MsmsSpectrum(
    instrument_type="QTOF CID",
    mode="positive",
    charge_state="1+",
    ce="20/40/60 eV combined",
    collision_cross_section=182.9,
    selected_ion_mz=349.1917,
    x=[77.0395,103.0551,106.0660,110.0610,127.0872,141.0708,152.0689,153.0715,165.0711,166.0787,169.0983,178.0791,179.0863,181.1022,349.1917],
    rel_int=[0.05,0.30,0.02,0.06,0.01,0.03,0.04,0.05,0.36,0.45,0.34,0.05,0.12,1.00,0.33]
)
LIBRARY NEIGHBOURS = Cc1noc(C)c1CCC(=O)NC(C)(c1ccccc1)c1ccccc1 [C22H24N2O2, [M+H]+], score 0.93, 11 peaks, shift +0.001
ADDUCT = [M+H]+
FORMULA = C22H24N2O2
PRECURSOR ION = C22H25N2O2+
FRAGMENTS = 181.1022 C14H13+, 179.0863 C14H11+, 178.0791 C14H10+, 169.0983 C8H13N2O2+, 110.0610 C6H8NO+, 103.0551 C8H7+, 77.0395 C6H5+
DIAGNOSTIC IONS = 77.0395 = phenyl
RDBE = 12
GROUPS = amide, benzene ring
SMILES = c1ccc(C(Cc2ccccc2)NC(=O)CCc2c(C)noc2C)cc1
